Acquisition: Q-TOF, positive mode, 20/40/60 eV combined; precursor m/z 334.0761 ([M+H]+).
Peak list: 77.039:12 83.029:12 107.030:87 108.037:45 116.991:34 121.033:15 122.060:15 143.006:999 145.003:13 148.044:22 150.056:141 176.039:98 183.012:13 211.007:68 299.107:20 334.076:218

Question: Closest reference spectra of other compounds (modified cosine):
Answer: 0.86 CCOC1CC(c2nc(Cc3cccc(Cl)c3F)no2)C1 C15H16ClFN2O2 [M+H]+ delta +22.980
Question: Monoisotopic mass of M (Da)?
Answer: 333.0680
Question: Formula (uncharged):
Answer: C16H13ClFN3O2
Question: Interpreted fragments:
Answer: 211.007 C9H5ClFN2O+; 143.006 C7H5ClF+; 108.037 C7H5F+; 107.030 C7H4F+
Question: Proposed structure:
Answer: Fc1c(Cl)cccc1Cc1noc(-c2noc3c2CCCC3)n1
